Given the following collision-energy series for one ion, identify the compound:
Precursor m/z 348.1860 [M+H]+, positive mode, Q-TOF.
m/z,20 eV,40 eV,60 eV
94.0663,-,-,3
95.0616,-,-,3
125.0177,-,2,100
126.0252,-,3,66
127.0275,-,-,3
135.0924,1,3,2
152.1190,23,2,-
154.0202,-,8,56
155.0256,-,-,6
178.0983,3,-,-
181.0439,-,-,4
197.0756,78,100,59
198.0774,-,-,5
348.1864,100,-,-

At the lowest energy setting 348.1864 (C17H26N5OS+) is the base peak; at the highest, 125.0177 (C5H5N2S+) is.
1. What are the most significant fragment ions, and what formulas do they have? 197.0756 C9H13N2OS+; 152.1190 C8H14N3+; 126.0252 C5H6N2S+; 125.0177 C5H5N2S+
2. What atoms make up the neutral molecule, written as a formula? C17H25N5OS
3. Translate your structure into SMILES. Cc1nc(CC(C)C)c(NC(=O)N2CCC(c3cnn(C)c3)C2)s1
